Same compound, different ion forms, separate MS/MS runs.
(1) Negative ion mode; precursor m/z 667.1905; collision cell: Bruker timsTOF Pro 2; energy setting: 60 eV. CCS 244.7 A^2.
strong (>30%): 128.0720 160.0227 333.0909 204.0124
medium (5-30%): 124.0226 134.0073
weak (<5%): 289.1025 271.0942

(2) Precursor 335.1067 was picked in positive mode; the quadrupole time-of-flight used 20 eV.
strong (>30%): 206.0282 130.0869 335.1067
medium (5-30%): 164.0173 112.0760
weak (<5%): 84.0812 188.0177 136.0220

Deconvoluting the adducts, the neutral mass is 334.0989 from 667.1905 as [2M-H]-; 334.0994 from 335.1067 as [M+H]+.
What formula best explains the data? C16H18N2O4S. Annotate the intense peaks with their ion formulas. from the [2M-H]- precursor, 204.0124 C10H6NO2S-, 160.0227 C9H6NS-, 134.0073 C7H4NS-, 128.0720 C6H10NO2-, 124.0226 C6H6NS-. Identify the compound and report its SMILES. CC1(C(=O)O)CCN(C(=O)CC2Sc3ccccc3NC2=O)C1.
